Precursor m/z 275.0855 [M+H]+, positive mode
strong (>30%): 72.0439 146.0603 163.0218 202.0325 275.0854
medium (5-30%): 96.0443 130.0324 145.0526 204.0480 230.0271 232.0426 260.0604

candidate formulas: C22H10 (-0.1 ppm), C14H14N2O2S (+2.3 ppm), C16H15ClO2 (+7.9 ppm); 39 CHNOPSFCl formulas within 10 ppm
formula: C14H14N2O2S
smiles: CN(C)C(=O)c1cnc(-c2ccc3c(c2)CCO3)s1
instrument: Bruker timsTOF Pro 2
collision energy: 40 eV
ccs: 162.9
